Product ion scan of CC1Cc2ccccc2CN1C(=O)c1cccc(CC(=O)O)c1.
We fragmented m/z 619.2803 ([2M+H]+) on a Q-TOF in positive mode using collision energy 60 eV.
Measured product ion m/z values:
# +, 0-5%
134.059 / 135.046 / 155.011 / 264.135
# ++, 5-30%
119.050 / 131.087
# +++, 30-100%
163.040 / 310.144
